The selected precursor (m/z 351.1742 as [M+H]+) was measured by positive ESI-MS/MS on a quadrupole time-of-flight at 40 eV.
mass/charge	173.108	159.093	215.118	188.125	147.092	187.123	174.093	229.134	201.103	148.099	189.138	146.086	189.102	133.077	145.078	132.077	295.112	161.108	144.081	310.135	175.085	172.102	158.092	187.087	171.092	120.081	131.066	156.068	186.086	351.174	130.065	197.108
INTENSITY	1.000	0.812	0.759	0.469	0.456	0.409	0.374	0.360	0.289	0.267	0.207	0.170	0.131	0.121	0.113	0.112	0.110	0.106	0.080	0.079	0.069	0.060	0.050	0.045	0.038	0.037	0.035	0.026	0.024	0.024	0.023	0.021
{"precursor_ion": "C18H27N2O3S+", "formula": "C18H26N2O3S", "rdbe": "7", "groups": "amide; aniline nitrogen; benzene ring", "smiles": "O=C(CS(=O)(=O)CC(C)C)N1CCN(C2CC2)c2c(C)cccc21", "name": "1-(4-cyclopropyl-5-methyl-1,2,3,4-tetrahydroquinoxalin-1-yl)-2-(2-methylpropanesulfonyl)ethan-1-one"}
